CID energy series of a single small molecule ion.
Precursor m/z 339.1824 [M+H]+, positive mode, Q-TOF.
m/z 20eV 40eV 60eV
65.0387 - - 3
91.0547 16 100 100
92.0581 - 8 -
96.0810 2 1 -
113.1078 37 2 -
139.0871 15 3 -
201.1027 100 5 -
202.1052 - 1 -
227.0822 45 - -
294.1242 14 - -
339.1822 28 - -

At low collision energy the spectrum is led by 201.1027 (C12H13N2O+); at high energy, 91.0547 (C7H7+) takes over.
Question: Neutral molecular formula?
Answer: C19H22N4O2
Question: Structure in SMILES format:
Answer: CN(C)CC#CCNC(=O)Nc1cccn(Cc2ccccc2)c1=O
